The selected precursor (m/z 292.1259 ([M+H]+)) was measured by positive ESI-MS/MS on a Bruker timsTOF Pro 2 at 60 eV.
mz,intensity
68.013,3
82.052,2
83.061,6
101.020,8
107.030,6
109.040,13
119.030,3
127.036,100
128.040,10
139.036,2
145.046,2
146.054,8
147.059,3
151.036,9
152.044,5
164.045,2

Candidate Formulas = C15H15F2N3O (+1.0 ppm), C9H17N5O6 (+2.5 ppm), C10H18FN5O2S (+7.2 ppm); 24 CHNOPSFCl formulas within 10 ppm
Formula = C15H15F2N3O
Fragments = 151.036 C9H5F2+, 127.036 C7H5F2+, 109.040 C5H5N2O+
Smiles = Cc1[nH]ncc1C(=O)NC(c1cc(F)ccc1F)C1CC1
Name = N-[cyclopropyl(2,5-difluorophenyl)methyl]-5-methyl-1H-pyrazole-4-carboxamide
